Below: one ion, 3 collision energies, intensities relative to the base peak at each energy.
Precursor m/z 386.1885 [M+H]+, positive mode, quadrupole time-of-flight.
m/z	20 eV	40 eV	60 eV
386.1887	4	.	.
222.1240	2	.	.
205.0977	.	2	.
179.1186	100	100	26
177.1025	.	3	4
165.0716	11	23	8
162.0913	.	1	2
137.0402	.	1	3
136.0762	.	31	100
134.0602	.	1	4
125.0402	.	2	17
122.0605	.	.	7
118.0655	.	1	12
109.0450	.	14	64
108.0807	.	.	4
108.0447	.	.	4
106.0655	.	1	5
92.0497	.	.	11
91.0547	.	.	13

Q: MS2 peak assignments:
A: 165.0716 C10H10FO+; 136.0762 C8H10NO+; 125.0402 C7H6FO+; 118.0655 C8H8N+; 109.0450 C7H6F+; 92.0497 C6H6N+; 91.0547 C7H7+
Q: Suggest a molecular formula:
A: C21H24FN3O3
Q: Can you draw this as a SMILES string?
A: O=C(NC1CCCOc2ccc(F)cc21)N1CCN(c2ccccc2O)CC1
